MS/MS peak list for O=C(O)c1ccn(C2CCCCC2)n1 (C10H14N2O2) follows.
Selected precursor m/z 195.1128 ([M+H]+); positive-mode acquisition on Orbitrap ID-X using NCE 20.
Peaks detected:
# ProductMz | abundance | Ion
55.054 | 142 | C4H7+
83.085 | 459 | C6H11+
95.024 | 373 | C4H3N2O+
113.035 | 474 | C4H5N2O2+
177.103 | 90 | C10H13N2O+
195.113 | 1000 | C10H15N2O2+
